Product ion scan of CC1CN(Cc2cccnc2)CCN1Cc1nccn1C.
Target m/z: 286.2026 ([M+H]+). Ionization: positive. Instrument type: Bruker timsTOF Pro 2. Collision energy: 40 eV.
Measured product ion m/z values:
204.150: 27.5 C12H18N3+
189.126: 60.6 C11H15N3+
161.108: 7.6 C10H13N2+
147.092: 26.4 C9H11N2+
112.100: 8.3 C6H12N2+
111.092: 4.3 C6H11N2+
106.065: 7.8 C7H8N+
97.076: 30.5 C5H9N2+
95.061: 100.0 C5H7N2+
92.050: 36.8 C6H6N+
84.081: 9.0 C5H10N+
Ion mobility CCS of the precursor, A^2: 166.3
